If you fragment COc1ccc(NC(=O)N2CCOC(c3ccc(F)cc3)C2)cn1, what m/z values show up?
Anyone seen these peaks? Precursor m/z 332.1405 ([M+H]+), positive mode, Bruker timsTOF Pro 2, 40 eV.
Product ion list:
151.0509 999
136.0272 176 C6H4N2O2+
119.0245 58 C6H3N2O+
108.0324 29 C5H4N2O+
Collision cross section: 182.2
